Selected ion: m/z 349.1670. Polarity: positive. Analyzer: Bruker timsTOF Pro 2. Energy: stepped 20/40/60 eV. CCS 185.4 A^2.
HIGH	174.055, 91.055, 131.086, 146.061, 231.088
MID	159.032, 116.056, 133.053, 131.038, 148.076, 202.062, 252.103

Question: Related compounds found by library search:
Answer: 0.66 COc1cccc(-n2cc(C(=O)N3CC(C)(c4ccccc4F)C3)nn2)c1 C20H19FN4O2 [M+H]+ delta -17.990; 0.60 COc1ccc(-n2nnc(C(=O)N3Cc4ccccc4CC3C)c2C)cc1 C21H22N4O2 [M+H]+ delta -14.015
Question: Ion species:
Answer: [M+H]+
Question: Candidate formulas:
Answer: C16H29Cl2F3 (-0.3 ppm), C17H29FO2S2 (+1.2 ppm), C20H20N4O2 (+3.2 ppm), C17H24ClF3N2 (+4.9 ppm), C12H27F2N2O5P (-8.2 ppm); 59 CHNOPSFCl formulas within 10 ppm
Question: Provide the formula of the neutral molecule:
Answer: C20H20N4O2
Question: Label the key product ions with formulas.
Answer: 231.088 C11H11N4O2+, 202.062 C10H8N3O2+, 148.076 C9H10NO+, 146.061 C9H8NO+, 133.053 C6H5N4+, 131.086 C10H11+, 131.038 C6H3N4+, 91.055 C7H7+
Question: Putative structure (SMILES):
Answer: COc1cccc(-n2cc(C(=O)N3CCC3Cc3ccccc3)nn2)c1
